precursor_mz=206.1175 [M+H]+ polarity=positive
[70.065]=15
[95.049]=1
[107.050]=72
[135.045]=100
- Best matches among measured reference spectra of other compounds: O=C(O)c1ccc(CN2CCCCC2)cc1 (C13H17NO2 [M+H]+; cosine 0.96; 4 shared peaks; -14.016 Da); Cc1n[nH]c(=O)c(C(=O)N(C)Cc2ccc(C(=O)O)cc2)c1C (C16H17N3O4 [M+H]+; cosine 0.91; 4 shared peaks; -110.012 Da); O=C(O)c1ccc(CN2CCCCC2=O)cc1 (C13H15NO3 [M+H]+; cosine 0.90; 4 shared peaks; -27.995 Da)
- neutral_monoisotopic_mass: 205.1103
- Possible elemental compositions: C12H15NO2 (-0.3 ppm), C5H15N7S (-3.6 ppm), C7H16ClN5 (+3.9 ppm)
- Which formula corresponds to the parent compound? C12H15NO2
- Which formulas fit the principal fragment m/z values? 135.045 C8H7O2+, 107.050 C7H7O+, 70.065 C4H8N+
- Informative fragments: 70.065 = pyrrolinium (proline/pyrrolidine immonium)
- Write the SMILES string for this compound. O=C(O)c1ccc(CN2CCCC2)cc1
- Any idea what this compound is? 4-(pyrrolidin-1-ylmethyl)benzoic Acid
- Which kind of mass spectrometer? Orbitrap ID-X
- Collision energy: NCE 45%
